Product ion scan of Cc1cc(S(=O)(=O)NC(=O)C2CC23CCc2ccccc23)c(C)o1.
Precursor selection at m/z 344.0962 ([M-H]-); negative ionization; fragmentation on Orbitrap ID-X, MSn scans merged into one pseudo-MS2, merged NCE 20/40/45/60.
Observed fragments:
344.0956,100.0 (C18H18NO4S-) / 79.9810,55.6 (H2NO2S-) / 61.9704,26.8 (NOS-) / 174.0229,20.5 (C6H8NO3S-) / 115.0553,16.9 (C9H7-) / 41.9982,14.7 (CNO-) / 63.9623,13.7 (O2S-) / 143.0866,7.8 (C11H11-) / 141.0708,3.5 (C11H9-) / 77.9654,2.0 (NO2S-)
